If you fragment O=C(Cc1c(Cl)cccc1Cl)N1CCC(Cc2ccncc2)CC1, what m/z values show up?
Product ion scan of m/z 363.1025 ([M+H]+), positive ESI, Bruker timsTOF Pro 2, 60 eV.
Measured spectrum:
{"msms": [[80.050, 0.05, "C5H6N+"], [82.066, 0.05, "C5H8N+"], [84.081, 0.03, "C5H10N+"], [92.050, 0.02, "C6H6N+"], [93.058, 0.12, "C6H7N+"], [94.066, 0.06, "C6H8N+"], [106.066, 0.07, "C7H8N+"], [117.059, 0.02, "C8H7N+"], [118.066, 0.02, "C8H8N+"], [120.082, 0.03, "C8H10N+"], [123.000, 0.05, "C7H4Cl+"], [130.067, 0.06, "C9H8N+"], [132.082, 0.07, "C9H10N+"], [134.097, 0.03, "C9H12N+"], [158.977, 1.00, "C7H5Cl2+"]]}
CCS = 184.2
